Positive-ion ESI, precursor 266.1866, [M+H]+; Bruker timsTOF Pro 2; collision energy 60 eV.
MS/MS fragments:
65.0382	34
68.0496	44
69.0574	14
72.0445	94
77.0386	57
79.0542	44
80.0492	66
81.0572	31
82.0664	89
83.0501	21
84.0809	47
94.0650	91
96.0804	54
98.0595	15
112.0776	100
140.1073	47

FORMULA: C14H23N3O2
SMILES: CC(C)(C)c1nc(CN2CCOCC3(CC3)C2)no1
